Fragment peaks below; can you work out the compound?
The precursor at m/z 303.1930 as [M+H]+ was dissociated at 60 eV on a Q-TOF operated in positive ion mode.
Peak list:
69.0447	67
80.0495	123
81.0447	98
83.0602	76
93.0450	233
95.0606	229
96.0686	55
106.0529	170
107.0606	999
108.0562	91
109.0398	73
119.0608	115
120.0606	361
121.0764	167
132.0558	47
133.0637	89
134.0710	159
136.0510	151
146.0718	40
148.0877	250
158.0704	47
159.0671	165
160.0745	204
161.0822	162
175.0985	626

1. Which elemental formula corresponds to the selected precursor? C15H23N6O+
2. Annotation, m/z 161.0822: C8H9N4+
3. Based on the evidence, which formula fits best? C15H22N6O
4. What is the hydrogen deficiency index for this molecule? 8
5. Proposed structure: C1CCN(C(=O)NC(c2nccn2C)c2nccn2C)CC1
